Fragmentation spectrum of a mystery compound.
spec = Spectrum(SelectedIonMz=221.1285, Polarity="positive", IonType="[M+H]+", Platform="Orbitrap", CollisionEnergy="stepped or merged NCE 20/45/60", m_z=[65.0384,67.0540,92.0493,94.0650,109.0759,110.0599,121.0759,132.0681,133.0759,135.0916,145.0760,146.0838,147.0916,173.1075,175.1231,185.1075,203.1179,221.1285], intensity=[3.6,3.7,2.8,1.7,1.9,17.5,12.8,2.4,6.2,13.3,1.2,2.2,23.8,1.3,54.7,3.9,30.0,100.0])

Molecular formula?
C12H16N2O2
Which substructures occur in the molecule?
carboxylic acid, pyridine, piperidine
SMILES:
Cc1ccc(N2CCCC(C(=O)O)C2)nc1
Which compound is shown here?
1-(5-METHYLPYRIDIN-2-YL)PIPERIDINE-3-CARBOXYLIC ACID
